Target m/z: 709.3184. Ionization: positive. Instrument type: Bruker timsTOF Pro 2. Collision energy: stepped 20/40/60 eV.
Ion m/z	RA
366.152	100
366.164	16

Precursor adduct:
[2M+Na]+
Deduce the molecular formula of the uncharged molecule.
C17H21N5O3
